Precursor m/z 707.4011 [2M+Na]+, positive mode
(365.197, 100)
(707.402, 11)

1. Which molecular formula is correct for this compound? C19H26N4O2
2. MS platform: Bruker timsTOF Pro 2
3. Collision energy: 20/40/60 eV combined
4. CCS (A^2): 277.6
